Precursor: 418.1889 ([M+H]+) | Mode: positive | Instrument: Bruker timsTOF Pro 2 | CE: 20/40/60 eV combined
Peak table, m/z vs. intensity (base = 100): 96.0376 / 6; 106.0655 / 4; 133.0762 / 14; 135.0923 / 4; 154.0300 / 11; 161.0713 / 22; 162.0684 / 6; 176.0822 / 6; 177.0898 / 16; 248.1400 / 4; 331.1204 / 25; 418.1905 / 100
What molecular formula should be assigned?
C20H24FN5O4
Report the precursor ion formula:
C20H25FN5O4+
For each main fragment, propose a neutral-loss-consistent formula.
331.1204 C16H16FN4O3+, 176.0822 C9H10N3O+, 161.0713 C9H9N2O+, 154.0300 C7H5FNO2+, 133.0762 C8H9N2+
In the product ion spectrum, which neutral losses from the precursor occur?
C4H9NO (morpholine) to 331.1204
What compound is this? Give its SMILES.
C1CCN(Cc2c(F)cccc2[N+](=O)[O-])CC1c1n[nH]cc1C(=O)N1CCOCC1
